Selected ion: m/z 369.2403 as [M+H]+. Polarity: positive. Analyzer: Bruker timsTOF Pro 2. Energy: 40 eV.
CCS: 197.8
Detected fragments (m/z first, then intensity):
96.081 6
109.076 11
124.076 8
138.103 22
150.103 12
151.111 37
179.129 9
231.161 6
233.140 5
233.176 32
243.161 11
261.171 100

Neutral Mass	368.2325
Precursor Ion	C20H29N6O+
Formula	C20H28N6O
Groups	amide; tertiary amine; aniline nitrogen; pyridine; piperidine; pyrimidine
Smiles	Cc1ccc(NC(=O)C2CCN(Cc3cc(C)nc(N(C)C)n3)CC2)nc1
